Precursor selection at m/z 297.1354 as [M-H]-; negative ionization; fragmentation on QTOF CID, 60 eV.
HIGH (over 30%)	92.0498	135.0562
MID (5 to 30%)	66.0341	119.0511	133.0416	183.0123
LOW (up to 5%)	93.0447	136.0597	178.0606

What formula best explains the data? C16H18N4O2
Top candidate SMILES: CC(Cc1ccncc1)NC(=O)c1cc(=O)[nH]c(C2CC2)n1
